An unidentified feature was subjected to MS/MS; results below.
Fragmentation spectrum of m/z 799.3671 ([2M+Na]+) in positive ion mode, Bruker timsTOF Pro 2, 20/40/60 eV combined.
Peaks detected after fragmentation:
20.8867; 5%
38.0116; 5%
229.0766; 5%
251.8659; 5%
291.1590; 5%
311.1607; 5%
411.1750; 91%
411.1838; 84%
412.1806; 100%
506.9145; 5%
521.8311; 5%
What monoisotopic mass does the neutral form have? 388.1899. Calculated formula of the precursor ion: C46H48N8NaO4+. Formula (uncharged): C23H24N4O2. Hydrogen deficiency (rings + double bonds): 14. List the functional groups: amide; benzene ring; pyrrolidine; pyrazole. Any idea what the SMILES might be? CC(=O)N1CCC(C(=O)Nc2cc(-c3cccc(C)c3)nn2-c2ccccc2)C1. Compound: 1-acetyl-N-[3-(3-methylphenyl)-1-phenyl-1H-pyrazol-5-yl]pyrrolidine-3-carboxamide.
